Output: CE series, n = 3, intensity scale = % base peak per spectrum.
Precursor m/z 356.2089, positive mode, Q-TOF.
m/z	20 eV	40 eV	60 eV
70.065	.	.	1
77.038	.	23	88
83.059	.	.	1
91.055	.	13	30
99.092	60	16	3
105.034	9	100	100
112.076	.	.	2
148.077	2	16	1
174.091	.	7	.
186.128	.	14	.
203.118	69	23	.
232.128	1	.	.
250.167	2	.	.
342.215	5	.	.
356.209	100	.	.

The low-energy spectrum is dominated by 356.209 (C19H26N5O2+), the high-energy spectrum by 105.034 (C7H5O+).
adduct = [M+H]+
fragments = 203.118 C12H15N2O+; 148.077 C9H10NO+; 105.034 C7H5O+; 99.092 C5H11N2+; 77.038 C6H5+
formula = C19H25N5O2
smiles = Cc1nn(C)c(C)c1NC(=O)CN1CCN(C(=O)c2ccccc2)CC1
